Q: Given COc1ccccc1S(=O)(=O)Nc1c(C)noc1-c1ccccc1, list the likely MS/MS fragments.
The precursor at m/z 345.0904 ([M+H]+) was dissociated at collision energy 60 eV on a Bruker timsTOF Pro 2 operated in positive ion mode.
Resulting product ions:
77.038|100[C6H5+] 79.054|6[C6H7+] 92.026|5[C6H4O+] 95.050|3[C6H7O+] 97.011|10[C5H5S+] 102.046|3 105.034|10[C7H5O+] 118.065|2[C8H8N+] 128.050|2[C9H6N+] 129.058|3[C9H7N+] 145.076|6[C9H9N2+]
Ion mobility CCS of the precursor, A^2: 172.7
